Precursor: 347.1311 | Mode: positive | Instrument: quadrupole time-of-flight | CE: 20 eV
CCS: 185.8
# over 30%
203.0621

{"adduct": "[M+H]+", "neutral_mass": "346.1230", "formula": "C20H15FN4O", "rdbe": "15", "groups": "amide, nitrile, benzene ring, pyrazole, aryl fluoride", "smiles": "Cc1cn(-c2ccc(F)cc2)nc1C(=O)N1CCc2ccc(C#N)cc21"}
